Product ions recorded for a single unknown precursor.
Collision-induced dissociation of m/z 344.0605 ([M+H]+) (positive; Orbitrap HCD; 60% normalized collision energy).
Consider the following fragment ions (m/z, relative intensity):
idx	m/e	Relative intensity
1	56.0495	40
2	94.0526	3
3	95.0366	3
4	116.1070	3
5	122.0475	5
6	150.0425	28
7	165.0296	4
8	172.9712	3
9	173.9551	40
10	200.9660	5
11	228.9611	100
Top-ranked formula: C13H18BrN3O3. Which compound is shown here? N-(5-bromo-1-methyl-4-oxo-1,4-dihydropyridin-3-yl)-3-(propan-2-yloxy)azetidine-1-carboxamide. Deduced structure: CC(C)OC1CN(C(=O)Nc2cn(C)cc(Br)c2=O)C1.
